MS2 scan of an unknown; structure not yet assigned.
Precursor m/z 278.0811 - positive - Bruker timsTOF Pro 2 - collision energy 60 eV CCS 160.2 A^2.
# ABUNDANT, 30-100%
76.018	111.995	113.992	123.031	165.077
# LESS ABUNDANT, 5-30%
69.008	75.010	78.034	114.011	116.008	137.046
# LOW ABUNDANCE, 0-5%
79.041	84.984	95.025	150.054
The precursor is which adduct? [M+H]+. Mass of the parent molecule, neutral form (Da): 277.0730. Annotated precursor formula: C12H13ClN5O+. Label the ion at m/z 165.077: C7H9N4O+. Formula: C12H12ClN5O. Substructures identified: amide, pyridine, aryl chloride. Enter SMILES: O=C(Nc1nnc2n1CCCC2)c1ccc(Cl)cn1.
